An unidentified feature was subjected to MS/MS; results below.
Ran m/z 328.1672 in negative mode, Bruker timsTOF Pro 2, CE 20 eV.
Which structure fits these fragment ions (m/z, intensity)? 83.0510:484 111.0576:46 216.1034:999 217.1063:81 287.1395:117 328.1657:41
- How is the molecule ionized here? [M-H]-
- Give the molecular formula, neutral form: C18H23N3O3
- Structure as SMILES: Cc1noc(C)c1NC(=O)NC(c1ccccc1)C1(CO)CCC1
